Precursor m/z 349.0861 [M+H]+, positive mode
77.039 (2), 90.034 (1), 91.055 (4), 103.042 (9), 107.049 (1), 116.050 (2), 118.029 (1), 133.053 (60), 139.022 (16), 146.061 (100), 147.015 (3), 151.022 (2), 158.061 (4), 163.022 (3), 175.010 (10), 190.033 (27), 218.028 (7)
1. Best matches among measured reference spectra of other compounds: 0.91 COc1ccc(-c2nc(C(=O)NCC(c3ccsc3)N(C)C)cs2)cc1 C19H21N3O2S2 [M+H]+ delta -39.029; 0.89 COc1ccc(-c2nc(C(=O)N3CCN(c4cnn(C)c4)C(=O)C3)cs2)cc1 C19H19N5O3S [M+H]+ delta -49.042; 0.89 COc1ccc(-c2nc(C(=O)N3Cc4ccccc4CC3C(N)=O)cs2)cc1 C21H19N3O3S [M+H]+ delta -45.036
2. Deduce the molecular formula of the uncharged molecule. C16H16N2O5S
3. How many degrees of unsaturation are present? 10
4. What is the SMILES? COc1ccc(-c2nc(C(=O)N3CCOCC3C(=O)O)cs2)cc1
5. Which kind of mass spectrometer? Bruker timsTOF Pro 2
6. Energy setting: 60 eV
7. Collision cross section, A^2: 179.3
